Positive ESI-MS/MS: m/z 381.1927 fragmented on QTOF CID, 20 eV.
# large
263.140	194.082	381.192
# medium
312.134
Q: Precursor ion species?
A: [M+H]+
Q: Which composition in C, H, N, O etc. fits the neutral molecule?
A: C21H24N4O3
Q: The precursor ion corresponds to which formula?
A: C21H25N4O3+
Q: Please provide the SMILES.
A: COc1ccc(CN2CCCC2c2nc3ccccc3[nH]2)cc1OCC(N)=O
